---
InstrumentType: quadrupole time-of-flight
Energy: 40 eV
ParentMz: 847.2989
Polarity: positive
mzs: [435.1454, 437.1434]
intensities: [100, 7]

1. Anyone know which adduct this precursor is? [2M+Na]+
2. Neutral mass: 412.1554
3. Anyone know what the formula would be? C23H25ClN2O3
